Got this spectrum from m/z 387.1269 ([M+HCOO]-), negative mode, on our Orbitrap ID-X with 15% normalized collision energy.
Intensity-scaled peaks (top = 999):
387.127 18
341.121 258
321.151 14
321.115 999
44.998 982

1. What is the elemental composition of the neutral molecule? C18H16F2N4O
2. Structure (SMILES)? Cn1cc(-c2cc(CNC(=O)Cc3ccc(F)cc3F)ccn2)cn1
